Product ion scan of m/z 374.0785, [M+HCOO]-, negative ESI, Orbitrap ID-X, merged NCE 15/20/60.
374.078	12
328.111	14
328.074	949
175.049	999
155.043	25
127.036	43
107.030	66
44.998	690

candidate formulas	C14H14F3N3OS (-2.0 ppm), C13H12N7O2P (+3.9 ppm), C14H20ClN3S2 (+4.8 ppm); 38 CHNOPSFCl formulas within 5 ppm
formula	C14H14F3N3OS
neutral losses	CH2O2 (formic acid from the adduct) to 328.074
smiles	O=C(NCCn1nc(C(F)(F)F)cc1C1CC1)c1ccsc1
